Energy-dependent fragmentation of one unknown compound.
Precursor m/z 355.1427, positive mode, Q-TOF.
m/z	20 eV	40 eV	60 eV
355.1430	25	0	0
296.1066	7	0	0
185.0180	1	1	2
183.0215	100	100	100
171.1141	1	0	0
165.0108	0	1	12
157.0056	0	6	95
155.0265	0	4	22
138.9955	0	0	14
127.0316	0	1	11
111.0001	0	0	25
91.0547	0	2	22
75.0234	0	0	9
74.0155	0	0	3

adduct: [M+H]+
formula: C17H23ClN2O4
smiles: Clc1cc2c(cc1CN1CCCC1(COC)C(=O)NC)OCCO2
